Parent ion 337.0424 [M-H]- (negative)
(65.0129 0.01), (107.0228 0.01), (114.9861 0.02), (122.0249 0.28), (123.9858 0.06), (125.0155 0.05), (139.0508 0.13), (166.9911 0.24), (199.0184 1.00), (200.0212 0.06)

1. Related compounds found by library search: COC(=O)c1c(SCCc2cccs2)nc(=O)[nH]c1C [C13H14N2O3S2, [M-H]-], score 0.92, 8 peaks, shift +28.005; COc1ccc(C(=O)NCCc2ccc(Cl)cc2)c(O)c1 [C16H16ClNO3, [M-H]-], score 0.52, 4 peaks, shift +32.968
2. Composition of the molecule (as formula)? C15H15ClN2O3S
3. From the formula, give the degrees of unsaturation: 9
4. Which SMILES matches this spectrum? COC(=O)c1c(SCCc2ccccc2Cl)nc(=O)[nH]c1C
5. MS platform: Bruker timsTOF Pro 2
6. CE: 40 eV
7. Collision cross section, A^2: 177.1
